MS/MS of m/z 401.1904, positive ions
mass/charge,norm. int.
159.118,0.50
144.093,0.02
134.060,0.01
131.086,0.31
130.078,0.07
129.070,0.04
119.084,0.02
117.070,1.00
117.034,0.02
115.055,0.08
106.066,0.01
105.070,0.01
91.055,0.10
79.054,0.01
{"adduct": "[M+H]+", "candidate_formulas": "C22H28N2O3S (+2.6 ppm), C15H22F6N6 (+5.3 ppm), C11H26ClFN10O3 (-7.7 ppm), C12H21F5N10 (-9.9 ppm); 106 CHNOPSFCl formulas within 10 ppm", "formula": "C22H28N2O3S", "diagnostic_ions": "91.055 = benzyl/tropylium", "groups": "amide; sulfonamide; benzene ring", "smiles": "Cc1ccc(S(=O)(=O)N(C)C)cc1C(=O)NC(C)c1ccc2c(c1)CCCC2", "instrument": "Bruker timsTOF Pro 2", "collision_energy": "60 eV", "ccs": "205.7"}
